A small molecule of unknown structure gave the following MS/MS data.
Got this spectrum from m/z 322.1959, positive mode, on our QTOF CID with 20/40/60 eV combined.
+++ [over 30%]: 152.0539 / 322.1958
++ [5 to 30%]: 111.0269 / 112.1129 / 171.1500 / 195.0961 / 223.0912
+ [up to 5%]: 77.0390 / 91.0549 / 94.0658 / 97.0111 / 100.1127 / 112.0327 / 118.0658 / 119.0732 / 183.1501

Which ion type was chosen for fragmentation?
[M+H]+
Identify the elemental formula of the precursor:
C17H28N3OS+
Looking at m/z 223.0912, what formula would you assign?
C11H15N2OS+
Which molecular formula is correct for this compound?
C17H27N3OS
Ring/double-bond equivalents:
6
Groups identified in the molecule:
amide, tertiary amine, piperidine, thiazole
Report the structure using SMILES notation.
CC1CCCN(C(=O)CN(C)Cc2nc3c(s2)CCCC3)C1
